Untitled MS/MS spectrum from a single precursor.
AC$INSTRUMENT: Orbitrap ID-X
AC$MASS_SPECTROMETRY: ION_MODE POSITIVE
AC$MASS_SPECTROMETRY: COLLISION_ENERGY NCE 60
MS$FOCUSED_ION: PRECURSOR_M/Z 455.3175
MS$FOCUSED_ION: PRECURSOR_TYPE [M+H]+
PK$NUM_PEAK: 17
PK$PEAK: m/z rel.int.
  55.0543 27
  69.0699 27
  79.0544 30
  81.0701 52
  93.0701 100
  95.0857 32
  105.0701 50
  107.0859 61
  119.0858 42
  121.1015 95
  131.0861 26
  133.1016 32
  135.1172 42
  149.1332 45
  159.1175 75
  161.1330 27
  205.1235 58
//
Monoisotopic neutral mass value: 454.3083. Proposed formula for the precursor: C29H43O4+. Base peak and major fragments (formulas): 159.1175 C12H15+; 121.1015 C9H13+; 93.0701 C7H9+. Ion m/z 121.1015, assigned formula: C9H13+. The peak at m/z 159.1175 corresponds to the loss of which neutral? C17H28O4. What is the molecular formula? C29H42O4. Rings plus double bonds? 9. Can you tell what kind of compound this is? Steroids and steroid derivatives. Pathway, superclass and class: Terpenoids / Steroids. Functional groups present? carboxylic acid, ketone, steroid-type tetracycle. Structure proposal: C1(C(C)CCC(=C)C(C)C(=O)O)CCC2C3=C(C(=O)CC21C)C1(C)CCC(=O)C(C)C1CC3. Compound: Antcin A.
